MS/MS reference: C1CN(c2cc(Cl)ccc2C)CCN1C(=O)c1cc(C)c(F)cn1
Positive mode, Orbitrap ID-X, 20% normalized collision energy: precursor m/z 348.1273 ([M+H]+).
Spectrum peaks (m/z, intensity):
348.1269; 61% C18H20ClFN3O+
330.1168; 4% C18H18ClFN3+
305.0853; 38% C16H15ClFN2O+
207.0929; 12% C11H12FN2O+
181.0772; 100% C9H10FN2O+
156.0453; 3%
